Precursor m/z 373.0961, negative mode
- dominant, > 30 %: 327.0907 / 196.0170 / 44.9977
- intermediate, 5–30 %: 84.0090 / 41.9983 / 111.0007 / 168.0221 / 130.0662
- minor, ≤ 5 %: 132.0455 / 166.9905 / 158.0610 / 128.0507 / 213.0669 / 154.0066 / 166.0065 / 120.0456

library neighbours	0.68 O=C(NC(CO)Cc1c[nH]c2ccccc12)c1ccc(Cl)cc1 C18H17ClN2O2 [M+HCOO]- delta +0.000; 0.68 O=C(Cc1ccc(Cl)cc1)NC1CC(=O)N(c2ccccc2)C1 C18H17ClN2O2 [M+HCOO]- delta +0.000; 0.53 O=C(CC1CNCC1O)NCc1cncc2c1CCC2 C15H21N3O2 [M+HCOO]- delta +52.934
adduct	[M+HCOO]-
candidate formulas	C18H17ClN2O2 (+0.1 ppm), C17H17N2O3P (+0.7 ppm), C13H17ClF4N2O (+4.1 ppm), C11H14ClFN8O (+4.8 ppm); 33 CHNOPSFCl formulas within 5 ppm
formula	C18H17ClN2O2
neutral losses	CH2O2 (formic acid from the adduct) to 327.0907
rdbe	11
groups	amide; alcohol; benzene ring; indole; aryl chloride
smiles	Cn1cc(C(O)CNC(=O)c2cccc(Cl)c2)c2ccccc21
instrument	Orbitrap ID-X, MSn scans merged into one pseudo-MS2
collision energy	NCE 15/20/40/60 merged
